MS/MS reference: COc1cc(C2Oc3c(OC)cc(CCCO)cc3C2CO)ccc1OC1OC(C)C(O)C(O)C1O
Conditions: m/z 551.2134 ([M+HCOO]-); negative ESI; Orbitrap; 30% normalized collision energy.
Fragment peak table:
m/z	интенсивность	отнесение
44.998	0.88	CHO2-
137.024	0.82
155.035	0.17
173.045	1.00
197.045	0.76
329.136	0.09
353.085	0.24
